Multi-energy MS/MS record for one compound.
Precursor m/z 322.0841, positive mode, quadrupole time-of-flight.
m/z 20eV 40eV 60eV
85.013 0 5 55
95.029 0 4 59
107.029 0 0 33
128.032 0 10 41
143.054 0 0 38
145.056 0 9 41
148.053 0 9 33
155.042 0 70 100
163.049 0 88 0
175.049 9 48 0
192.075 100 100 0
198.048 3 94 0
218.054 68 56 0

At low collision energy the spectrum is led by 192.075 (C7H9F3N3+); at high energy, 155.042 (C7H5F2N2+) takes over.
{"adduct": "[M+H]+", "fragments": "218.054 C8H7F3N3O+; 192.075 C7H9F3N3+; 175.049 C7H6F3N2+; 163.049 C6H6F3N2+; 155.042 C7H5F2N2+; 145.056 C6H7F2N2+", "formula": "C12H14F3N3O2S", "smiles": "O=C(N1CCc2[nH]nc(C(F)(F)F)c2C1)C1(O)CCSC1"}
